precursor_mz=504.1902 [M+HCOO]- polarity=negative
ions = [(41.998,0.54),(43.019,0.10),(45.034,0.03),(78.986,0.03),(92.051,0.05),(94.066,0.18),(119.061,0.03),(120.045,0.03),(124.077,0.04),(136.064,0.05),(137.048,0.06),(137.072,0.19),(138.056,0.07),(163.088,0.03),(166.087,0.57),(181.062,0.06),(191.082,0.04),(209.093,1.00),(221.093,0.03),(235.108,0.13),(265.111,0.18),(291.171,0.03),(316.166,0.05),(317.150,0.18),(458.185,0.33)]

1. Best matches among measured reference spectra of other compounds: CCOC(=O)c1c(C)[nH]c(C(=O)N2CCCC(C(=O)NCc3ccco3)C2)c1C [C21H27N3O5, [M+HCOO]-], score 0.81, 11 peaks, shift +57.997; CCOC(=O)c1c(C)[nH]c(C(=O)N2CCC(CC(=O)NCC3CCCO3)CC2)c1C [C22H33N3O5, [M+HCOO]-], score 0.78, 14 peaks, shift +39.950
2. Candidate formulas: C24H30ClN3O4 (-1.1 ppm), C23H30FN5S2 (-1.5 ppm), C19H27F2N5O6 (-2.1 ppm), C17H30ClN9O2S (-2.6 ppm), C15H29ClF3N9S (+2.8 ppm); 87 CHNOPSFCl formulas within 5 ppm
3. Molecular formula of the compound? C24H30ClN3O4
4. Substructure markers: 41.998 = cyanate
5. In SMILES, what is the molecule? CCOC(=O)c1c(C)[nH]c(C(=O)N2CCC(CC(=O)NCc3ccccc3Cl)CC2)c1C
6. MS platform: Orbitrap ID-X, MSn scans merged into one pseudo-MS2
7. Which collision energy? NCE 15/20/40/60 merged
